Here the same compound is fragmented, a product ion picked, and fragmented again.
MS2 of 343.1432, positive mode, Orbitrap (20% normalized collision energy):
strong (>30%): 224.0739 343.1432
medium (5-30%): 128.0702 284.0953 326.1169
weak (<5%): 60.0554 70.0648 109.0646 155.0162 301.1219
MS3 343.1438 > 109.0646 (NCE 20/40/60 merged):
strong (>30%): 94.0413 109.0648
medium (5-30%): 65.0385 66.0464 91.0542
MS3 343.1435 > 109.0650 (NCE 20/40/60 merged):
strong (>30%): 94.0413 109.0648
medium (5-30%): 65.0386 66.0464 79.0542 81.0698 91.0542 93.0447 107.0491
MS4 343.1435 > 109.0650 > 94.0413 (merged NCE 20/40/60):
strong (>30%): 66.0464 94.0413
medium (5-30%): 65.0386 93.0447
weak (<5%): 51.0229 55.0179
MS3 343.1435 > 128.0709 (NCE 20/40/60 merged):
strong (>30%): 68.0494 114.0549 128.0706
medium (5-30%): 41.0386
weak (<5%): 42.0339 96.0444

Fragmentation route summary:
C14H23N4O4S+ -(C8H13N3O2S)-> C6H10NO2+
Precursor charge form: [M+H]+
What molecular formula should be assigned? C14H22N4O4S
Classification: Amino acids, peptides, and analogues
Compound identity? Tame
Top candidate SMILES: COC(=O)C(CCCN=C(N)N)NS(=O)(=O)c1ccc(C)cc1
